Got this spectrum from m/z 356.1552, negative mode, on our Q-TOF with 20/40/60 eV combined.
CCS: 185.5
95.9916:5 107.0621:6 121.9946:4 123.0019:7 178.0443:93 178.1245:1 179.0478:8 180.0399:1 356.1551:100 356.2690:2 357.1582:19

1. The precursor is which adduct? [M-H]-
2. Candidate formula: C18H23N5OS
3. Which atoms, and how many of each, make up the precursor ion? C18H22N5OS-
4. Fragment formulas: 178.0443 C8H8N3S-; 107.0621 C6H7N2-
5. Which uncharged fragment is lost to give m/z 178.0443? C10H14N2O
6. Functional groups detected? thiophene, pyrazole, pyrimidine
7. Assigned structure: CCc1nc(NCC2CCOC2c2ccnn2CC)c2ccsc2n1
